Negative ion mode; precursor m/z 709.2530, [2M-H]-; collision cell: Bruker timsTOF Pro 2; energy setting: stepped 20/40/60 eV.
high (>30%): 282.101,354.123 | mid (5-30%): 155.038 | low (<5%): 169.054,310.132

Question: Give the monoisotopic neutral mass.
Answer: 355.1299
Question: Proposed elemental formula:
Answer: C16H22ClN3O4
Question: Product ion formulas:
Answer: 354.123 C16H21ClN3O4-; 310.132 C15H21ClN3O2-; 282.101 C13H17ClN3O2-; 155.038 C7H8ClN2-
Question: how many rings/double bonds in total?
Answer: 7
Question: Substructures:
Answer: carboxylic acid, amide, pyrimidine, aryl chloride
Question: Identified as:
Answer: 3-{1-[5-chloro-2-(propan-2-yl)pyrimidin-4-yl]-N-(oxan-4-yl)formamido}propanoic acid
Question: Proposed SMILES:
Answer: CC(C)c1ncc(Cl)c(C(=O)N(CCC(=O)O)C2CCOCC2)n1
